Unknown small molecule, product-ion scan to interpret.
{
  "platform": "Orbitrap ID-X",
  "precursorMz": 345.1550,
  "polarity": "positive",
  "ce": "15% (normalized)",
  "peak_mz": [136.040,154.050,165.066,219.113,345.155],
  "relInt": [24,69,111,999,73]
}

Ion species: [M+H]+
Composition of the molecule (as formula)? C17H20N4O4
In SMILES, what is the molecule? COc1nccnc1OC1CCCN(C(=O)c2cccn(C)c2=O)C1
